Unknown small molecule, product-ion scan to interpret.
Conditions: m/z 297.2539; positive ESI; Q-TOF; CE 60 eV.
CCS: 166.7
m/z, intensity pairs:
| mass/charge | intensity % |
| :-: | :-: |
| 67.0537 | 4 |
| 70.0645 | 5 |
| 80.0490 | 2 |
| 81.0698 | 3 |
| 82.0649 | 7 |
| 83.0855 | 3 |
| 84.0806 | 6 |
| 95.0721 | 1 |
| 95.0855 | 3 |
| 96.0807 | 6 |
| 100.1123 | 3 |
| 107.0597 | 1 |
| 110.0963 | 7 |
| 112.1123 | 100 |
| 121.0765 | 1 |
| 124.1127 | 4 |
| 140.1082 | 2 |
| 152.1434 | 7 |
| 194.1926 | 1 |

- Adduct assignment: [M+H]+
- What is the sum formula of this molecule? C17H32N2O2
- SMILES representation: N1(CCC2CCN(C(=O)C(C)(C)O)CC2)CCCCC1C
